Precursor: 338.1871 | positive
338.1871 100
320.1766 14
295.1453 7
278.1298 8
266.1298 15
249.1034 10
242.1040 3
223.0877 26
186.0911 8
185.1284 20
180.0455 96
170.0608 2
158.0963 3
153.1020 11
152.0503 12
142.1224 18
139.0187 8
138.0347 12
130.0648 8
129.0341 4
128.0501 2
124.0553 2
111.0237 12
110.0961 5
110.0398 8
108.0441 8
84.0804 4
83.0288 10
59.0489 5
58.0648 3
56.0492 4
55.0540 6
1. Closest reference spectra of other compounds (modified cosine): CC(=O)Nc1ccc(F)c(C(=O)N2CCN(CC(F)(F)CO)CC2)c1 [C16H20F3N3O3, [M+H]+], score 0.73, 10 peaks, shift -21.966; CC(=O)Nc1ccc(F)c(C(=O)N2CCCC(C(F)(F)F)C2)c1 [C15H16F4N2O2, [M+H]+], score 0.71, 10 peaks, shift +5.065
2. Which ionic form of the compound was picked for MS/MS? [M+H]+
3. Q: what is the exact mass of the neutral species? 337.1802
4. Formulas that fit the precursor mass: C17H24FN3O3 (-1.0 ppm), C18H28NO3P (-2.5 ppm), C17H27ClF3N (+4.2 ppm), C12H27N5O4S (+4.3 ppm); 16 CHNOPSFCl formulas within 5 ppm
5. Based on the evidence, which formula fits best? C17H24FN3O3
6. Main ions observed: 320.1766 C17H23FN3O2+, 266.1298 C13H17FN3O2+, 223.0877 C11H12FN2O2+, 185.1284 C9H17N2O2+, 180.0455 C9H7FNO2+, 152.0503 C8H7FNO+, 142.1224 C8H16NO+, 138.0347 C7H5FNO+
7. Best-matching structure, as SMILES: CCC(CO)N1CCN(C(=O)c2cc(NC(C)=O)ccc2F)CC1
8. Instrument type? Orbitrap ID-X
9. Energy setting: stepped or merged NCE 20/30/60
